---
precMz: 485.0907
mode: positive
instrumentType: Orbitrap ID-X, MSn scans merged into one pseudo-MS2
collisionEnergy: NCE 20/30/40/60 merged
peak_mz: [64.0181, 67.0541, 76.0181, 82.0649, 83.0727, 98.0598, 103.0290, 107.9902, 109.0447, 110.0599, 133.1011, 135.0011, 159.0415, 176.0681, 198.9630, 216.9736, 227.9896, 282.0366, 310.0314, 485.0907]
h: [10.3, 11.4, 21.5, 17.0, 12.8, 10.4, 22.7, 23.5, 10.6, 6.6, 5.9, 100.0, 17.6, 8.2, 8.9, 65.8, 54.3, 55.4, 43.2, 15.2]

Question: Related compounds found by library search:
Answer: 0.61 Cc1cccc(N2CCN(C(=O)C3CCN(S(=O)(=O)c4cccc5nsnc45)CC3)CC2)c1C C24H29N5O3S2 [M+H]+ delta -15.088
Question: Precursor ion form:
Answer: [M+H]+
Question: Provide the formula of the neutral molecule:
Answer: C20H19F3N4O3S2
Question: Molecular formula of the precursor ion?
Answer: C20H20F3N4O3S2+
Question: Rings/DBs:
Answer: 12
Question: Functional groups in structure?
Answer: amide; sulfonamide; benzene ring; piperidine; trifluoromethyl
Question: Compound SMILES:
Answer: O=S(=O)(c1cccc2nsnc12)N1CCC(C(=O)NCc2cccc(C(F)(F)F)c2)CC1
